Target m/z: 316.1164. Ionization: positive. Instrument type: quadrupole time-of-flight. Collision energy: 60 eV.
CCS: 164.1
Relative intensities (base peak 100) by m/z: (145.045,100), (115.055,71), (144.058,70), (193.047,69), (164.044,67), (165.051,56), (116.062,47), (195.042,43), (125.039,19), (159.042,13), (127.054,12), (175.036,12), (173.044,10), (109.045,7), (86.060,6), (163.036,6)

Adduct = [M+H]+
Formula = C15H16F3NO3
Smiles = O=C(O)CCCNC(=O)C1CC1c1ccccc1C(F)(F)F
